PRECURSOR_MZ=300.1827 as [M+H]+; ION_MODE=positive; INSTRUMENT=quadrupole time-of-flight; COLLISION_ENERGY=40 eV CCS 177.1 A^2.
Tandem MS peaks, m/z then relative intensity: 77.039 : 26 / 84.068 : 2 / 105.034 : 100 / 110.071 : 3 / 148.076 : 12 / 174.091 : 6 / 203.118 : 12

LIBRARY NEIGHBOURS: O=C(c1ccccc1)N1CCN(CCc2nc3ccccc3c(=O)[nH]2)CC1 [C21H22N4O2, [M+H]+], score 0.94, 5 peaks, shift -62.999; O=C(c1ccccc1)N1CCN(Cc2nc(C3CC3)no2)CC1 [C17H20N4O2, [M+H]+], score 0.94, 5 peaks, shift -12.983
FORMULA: C16H21N5O
FRAGMENTS: 203.118 C12H15N2O+; 174.091 C11H12NO+; 148.076 C9H10NO+; 105.034 C7H5O+; 77.039 C6H5+
SMILES: C1CN(C(=O)c2ccccc2)CCN1Cc1n[nH]c(CC)n1
